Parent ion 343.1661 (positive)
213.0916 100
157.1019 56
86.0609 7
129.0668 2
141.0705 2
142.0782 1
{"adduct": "[M+H]+", "formula": "C19H22N2O4", "precursor_ion": "C19H23N2O4+", "fragments": "213.0916 C14H13O2+; 157.1019 C12H13+; 86.0609 C4H8NO+", "smiles": "c1ccc(C(C)C)cc1-c1ccc(C(=O)N2CCOC(C(N)=O)C2)o1", "instrument": "Bruker timsTOF Pro 2", "collision_energy": "40 eV", "ccs": "187.2"}
